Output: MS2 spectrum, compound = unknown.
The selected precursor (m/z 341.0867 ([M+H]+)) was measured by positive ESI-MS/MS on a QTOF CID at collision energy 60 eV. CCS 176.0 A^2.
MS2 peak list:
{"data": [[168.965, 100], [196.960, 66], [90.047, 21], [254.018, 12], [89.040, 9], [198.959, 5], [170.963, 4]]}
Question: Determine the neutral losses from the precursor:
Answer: C4H9NO (morpholine) to 254.018
Question: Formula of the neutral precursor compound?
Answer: C15H21BrN2O2
Question: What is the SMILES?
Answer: Cc1cc(Br)cc(C(=O)N(C)CCN2CCOCC2)c1
